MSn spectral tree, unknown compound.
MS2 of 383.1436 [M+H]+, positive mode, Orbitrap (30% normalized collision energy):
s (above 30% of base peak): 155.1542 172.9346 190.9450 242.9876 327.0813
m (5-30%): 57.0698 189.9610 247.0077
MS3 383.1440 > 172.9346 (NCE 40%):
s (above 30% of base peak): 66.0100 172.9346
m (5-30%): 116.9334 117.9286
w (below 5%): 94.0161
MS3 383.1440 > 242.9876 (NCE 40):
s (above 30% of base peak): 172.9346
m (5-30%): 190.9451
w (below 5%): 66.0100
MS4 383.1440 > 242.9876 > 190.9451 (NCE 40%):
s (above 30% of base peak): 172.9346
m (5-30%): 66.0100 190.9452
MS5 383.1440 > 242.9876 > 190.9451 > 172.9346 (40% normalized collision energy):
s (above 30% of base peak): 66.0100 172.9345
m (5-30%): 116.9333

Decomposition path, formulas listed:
C17H28BrN4O+ -(C13H26N2)-> C4H2BrN2O+
C17H28BrN4O+ -(C10H20)-> C7H8BrN4O+
Q: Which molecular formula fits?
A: C17H27BrN4O
Q: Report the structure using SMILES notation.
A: CCC(CC)CN(CCC#N)C(=O)c1nn(C(C)(C)C)cc1Br
